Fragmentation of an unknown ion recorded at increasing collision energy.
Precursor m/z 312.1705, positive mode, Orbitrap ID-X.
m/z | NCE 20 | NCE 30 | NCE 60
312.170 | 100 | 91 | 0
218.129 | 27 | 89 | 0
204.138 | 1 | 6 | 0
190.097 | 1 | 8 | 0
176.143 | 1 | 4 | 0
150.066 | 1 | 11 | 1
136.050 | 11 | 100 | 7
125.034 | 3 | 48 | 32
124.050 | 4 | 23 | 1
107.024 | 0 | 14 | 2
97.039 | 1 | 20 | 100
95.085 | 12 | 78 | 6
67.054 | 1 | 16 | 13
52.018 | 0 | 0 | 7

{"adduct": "[M+H]+", "formula": "C18H21N3O2", "name": "2-[4-(2-PHENOXYETHYL)PIPERIDINE-1-CARBONYL]PYRAZINE", "smiles": "n1ccncc1C(=O)N1CCC(CCOc2ccccc2)CC1"}
